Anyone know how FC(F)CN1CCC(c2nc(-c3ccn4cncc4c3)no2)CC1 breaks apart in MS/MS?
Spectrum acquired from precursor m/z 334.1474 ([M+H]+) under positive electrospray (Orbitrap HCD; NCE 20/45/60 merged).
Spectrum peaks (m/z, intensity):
96.081 16
135.055 10
144.062 28
146.078 13
151.050 21
160.051 32
176.088 45
334.148 100
